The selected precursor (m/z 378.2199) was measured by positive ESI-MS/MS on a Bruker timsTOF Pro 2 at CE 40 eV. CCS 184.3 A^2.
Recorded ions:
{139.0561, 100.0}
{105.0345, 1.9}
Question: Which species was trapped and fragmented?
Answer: [M+H]+
Question: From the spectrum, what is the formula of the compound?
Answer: C20H28FN3O3
Question: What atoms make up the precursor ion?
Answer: C20H29FN3O3+
Question: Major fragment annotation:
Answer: 139.0561 C8H8FO+
Question: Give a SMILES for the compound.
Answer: c1(CN2CCN(C(=O)C3CCN(C(C)=O)CC3)CC2)ccc(OC)c(F)c1
